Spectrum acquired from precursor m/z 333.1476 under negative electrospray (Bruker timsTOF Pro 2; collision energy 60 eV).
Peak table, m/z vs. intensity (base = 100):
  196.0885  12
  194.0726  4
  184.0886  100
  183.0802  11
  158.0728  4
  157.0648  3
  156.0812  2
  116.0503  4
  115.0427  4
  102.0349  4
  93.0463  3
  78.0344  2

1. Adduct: [M+Cl]-
2. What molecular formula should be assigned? C17H22N4O
3. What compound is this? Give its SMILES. N1(C(CC)C(N)=O)CCN(c2ccnc3ccccc23)CC1
4. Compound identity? 2-[4-(quinolin-4-yl)piperazin-1-yl]butanamide
